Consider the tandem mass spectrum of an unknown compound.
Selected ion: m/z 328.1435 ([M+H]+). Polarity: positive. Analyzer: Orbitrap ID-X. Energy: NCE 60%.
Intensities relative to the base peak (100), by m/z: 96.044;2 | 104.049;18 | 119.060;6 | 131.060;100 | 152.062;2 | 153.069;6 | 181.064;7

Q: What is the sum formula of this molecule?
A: C21H17N3O
Q: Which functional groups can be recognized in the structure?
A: amide, benzene ring, pyridine, pyrazole
Q: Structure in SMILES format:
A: O=C(NCc1cnn2ccccc12)c1ccc(-c2ccccc2)cc1
